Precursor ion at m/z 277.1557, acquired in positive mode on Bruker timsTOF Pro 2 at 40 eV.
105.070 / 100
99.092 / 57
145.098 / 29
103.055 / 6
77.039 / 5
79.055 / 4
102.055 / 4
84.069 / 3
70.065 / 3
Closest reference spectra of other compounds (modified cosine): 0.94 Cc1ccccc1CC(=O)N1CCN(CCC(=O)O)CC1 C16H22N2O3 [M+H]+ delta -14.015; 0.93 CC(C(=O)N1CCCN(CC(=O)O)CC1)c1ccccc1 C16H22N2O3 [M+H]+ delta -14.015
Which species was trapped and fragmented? [M+H]+
Theoretical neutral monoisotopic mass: 276.1474
Possible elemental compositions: C15H20N2O3 (+3.7 ppm), C13H22F2N2S (+4.5 ppm), C8H17FN8O2 (+9.3 ppm); 14 CHNOPSFCl formulas within 10 ppm
So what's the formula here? C15H20N2O3
Assign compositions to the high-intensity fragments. 145.098 C6H13N2O2+, 105.070 C8H9+, 103.055 C8H7+, 99.092 C5H11N2+, 77.039 C6H5+
Which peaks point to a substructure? 77.039 = phenyl
Give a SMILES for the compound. Cc1ccccc1CC(=O)N1CCN(CC(=O)O)CC1
Known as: 2-{4-[2-(2-methylphenyl)acetyl]piperazin-1-yl}acetic acid
